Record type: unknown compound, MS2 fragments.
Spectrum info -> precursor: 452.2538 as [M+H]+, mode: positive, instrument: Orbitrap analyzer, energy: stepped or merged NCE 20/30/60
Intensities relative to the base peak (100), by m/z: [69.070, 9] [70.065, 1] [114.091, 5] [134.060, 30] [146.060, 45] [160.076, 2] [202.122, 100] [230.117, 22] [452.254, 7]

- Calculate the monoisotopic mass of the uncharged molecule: 451.2471
- Major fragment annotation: 202.122 C13H16NO+; 146.060 C9H8NO+; 134.060 C8H8NO+
- Fragment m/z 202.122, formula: C13H16NO+
- Formula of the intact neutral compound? C26H33N3O4
- Anyone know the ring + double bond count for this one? 12
- Functional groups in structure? amide; lactam; tertiary amine; benzene ring; morpholine
- Output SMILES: C(C(=O)Nc1cccc(OCCN2CCOCC2)c1)(C(C)CC)N1Cc2ccccc2C1=O
